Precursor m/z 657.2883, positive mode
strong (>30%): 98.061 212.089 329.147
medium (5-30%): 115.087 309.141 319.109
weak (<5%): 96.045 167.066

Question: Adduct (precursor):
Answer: [2M+H]+
Question: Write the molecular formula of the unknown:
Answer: C16H19F3N2O2
Question: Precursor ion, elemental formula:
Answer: C32H39F6N4O4+
Question: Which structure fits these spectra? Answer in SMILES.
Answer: CC(CC(=O)NC1CC(=O)N(C)C1)c1ccc(C(F)(F)F)cc1
Question: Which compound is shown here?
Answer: N-(1-methyl-5-oxopyrrolidin-3-yl)-3-[4-(trifluoromethyl)phenyl]butanamide
Question: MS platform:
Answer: Bruker timsTOF Pro 2
Question: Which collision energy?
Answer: 20/40/60 eV combined
Question: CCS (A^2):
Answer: 240.6
